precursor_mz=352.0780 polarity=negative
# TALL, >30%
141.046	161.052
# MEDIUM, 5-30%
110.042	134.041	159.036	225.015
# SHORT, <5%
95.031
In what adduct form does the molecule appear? [M-H]-
Mass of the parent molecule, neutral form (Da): 353.0846
State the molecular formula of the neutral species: C15H16FN3O4S
Which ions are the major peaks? 225.015 C9H6FN2O2S-; 161.052 C9H6FN2-; 141.046 C9H5N2-
From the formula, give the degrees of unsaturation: 9
Structure, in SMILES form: O=C(O)C1CCCCN1S(=O)(=O)c1cnn(-c2ccccc2F)c1
Identify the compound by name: 1-{[1-(2-fluorophenyl)-1H-pyrazol-4-yl]sulfonyl}piperidine-2-carboxylic acid
MS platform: Bruker timsTOF Pro 2
CE: 40 eV
CCS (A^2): 175.7
